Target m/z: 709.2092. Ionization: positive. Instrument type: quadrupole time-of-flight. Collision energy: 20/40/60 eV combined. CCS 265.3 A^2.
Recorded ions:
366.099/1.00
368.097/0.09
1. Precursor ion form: [2M+Na]+
2. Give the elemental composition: C15H21NO6S
3. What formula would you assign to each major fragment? 366.099 C15H21NNaO6S+
